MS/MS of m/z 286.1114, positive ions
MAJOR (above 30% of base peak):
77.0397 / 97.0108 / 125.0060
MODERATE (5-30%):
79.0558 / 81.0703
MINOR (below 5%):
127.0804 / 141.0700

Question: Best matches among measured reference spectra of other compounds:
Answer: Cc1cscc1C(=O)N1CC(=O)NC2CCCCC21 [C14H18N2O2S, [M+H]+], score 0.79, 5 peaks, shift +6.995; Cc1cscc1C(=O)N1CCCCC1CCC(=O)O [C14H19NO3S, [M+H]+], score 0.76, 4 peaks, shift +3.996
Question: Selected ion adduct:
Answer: [M+NH4]+
Question: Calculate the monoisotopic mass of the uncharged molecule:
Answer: 268.0769
Question: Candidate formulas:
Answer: C11H10F2N4O2 (+1.5 ppm), C13H16O4S (+2.4 ppm), C9H15F2N2O3P (-4.7 ppm); 25 CHNOPSFCl formulas within 10 ppm
Question: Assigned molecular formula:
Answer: C13H16O4S
Question: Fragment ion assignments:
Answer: 125.0060 C6H5OS+; 97.0108 C5H5S+; 81.0703 C6H9+; 79.0558 C6H7+; 77.0397 C6H5+
Question: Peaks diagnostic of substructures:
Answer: 77.0397 = phenyl
Question: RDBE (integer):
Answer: 6
Question: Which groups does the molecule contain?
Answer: carboxylic acid; sulfone; benzene ring
Question: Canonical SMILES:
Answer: O=C(O)C1(S(=O)(=O)c2ccccc2)CCCCC1
Question: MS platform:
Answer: Bruker timsTOF Pro 2
Question: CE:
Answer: 60 eV
Question: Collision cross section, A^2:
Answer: 164.9
